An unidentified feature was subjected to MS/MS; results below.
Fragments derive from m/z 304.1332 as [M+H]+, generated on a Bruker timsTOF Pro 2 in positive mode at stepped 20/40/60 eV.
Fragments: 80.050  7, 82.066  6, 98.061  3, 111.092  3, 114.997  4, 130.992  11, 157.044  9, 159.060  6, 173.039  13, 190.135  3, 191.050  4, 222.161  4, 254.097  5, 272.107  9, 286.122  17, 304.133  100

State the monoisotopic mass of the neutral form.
303.1253
Major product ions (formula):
286.122 C12H20N3O3S+, 272.107 C11H18N3O3S+, 254.097 C11H16N3O2S+, 173.039 C6H9N2O2S+, 157.044 C6H9N2OS+, 130.992 C3H3N2O2S+, 82.066 C5H8N+, 80.050 C5H6N+
Give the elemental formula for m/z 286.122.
C12H20N3O3S+
Which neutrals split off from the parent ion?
H2O (water) to 286.122, CH4O (methanol) to 272.107
Based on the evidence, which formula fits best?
C12H21N3O4S
Which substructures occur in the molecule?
alcohol, methoxy, sulfonamide, pyrrolidine, imidazole
Assigned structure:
COC1CC(CO)N(S(=O)(=O)c2cn(C(C)C)cn2)C1
